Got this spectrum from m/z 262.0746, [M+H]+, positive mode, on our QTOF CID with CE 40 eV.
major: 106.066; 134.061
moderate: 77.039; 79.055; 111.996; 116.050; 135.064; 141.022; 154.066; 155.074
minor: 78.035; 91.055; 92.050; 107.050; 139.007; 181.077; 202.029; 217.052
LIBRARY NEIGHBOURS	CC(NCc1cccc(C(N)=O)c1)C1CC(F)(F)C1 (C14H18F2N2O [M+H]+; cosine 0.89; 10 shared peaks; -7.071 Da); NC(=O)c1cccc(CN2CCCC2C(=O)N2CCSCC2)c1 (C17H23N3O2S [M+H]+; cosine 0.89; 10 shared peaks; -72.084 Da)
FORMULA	C13H12ClN3O
FRAGMENTS	134.061 C8H8NO+, 106.066 C7H8N+, 79.055 C6H7+
DIAGNOSTIC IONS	91.055 = benzyl/tropylium; 77.039 = phenyl
RDBE	9
GROUPS	amide; benzene ring; pyridine; aryl chloride
SMILES	NC(=O)c1cccc(CNc2ccc(Cl)cn2)c1
